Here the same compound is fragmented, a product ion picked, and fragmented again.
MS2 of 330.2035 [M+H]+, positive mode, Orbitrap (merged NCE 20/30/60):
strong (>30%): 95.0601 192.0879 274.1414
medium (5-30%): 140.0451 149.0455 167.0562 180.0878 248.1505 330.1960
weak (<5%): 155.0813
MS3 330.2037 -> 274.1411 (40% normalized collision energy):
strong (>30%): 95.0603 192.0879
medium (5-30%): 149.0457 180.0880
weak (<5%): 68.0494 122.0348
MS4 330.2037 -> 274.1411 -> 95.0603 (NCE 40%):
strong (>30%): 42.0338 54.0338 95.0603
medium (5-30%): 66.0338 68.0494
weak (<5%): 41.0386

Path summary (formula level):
C16H24N7O+ -(C4H8)-> C12H16N7O+ -(C7H9N5O)-> C5H7N2+
{"formula": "C16H23N7O", "smiles": "COc1nc(N(C)Cc2cnn(C)c2)nc2c1cnn2C(C)(C)C"}
